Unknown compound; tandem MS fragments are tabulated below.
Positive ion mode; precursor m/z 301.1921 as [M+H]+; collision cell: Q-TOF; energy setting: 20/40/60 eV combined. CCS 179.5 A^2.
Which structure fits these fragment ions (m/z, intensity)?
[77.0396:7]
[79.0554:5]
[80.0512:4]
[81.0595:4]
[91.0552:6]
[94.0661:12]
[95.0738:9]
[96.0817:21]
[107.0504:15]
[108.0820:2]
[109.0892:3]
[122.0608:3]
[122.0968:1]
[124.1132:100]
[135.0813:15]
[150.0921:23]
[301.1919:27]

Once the [M+H]+ adduct is accounted for, M = 301.1921 - 1.0073 = 300.1848 Da.
19 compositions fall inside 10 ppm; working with C18H24N2O2 (+3.5 ppm; RDBE 8).
MS2 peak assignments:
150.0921 C9H12NO+, loss of C9H13NO
135.0813 C9H11O+, loss of C9H14N2O
124.1132 C8H14N+, loss of C10H11NO2
107.0504 C7H7O+, loss of C11H18N2O
96.0817 C6H10N+, loss of C12H15NO2
95.0738 C6H9N+, loss of C12H16NO2
94.0661 C6H8N+, loss of C12H17NO2
Fragments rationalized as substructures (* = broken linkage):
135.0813 *Cc1cccc(OCC)c1
124.1132 *c1cc(C)n(CC)c1C
96.0817 *c1cc(C)n(*)c1C
95.0738 *c1cc(C)n(*)c1C
Our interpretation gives N-[(3-ethoxyphenyl)methyl]-1-ethyl-2,5-dimethyl-1H-pyrrole-3-carboxamide (C18H24N2O2): n1(CC)c(C)cc(C(=O)NCc2cccc(OCC)c2)c1C
